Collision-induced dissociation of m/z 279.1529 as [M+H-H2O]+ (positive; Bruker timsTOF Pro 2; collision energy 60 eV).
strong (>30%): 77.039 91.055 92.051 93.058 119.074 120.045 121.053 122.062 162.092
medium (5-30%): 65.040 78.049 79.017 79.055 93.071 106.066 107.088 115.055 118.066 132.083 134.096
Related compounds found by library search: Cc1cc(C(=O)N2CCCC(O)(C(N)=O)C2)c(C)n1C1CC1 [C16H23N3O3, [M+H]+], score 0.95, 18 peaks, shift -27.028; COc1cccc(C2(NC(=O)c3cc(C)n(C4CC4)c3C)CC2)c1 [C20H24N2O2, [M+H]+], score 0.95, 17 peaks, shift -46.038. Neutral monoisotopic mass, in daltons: 296.1558. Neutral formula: C15H24N2O2S. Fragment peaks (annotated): 162.092 C10H12NO+; 121.053 C7H7NO+; 120.045 C7H6NO+. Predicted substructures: amide, alcohol, thioether. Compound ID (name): 1-cyclopropyl-N-[4-hydroxy-3-(methylsulfanyl)butan-2-yl]-2,5-dimethyl-1H-pyrrole-3-carboxamide. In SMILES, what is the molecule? CSC(CO)C(C)NC(=O)c1cc(C)n(C2CC2)c1C.
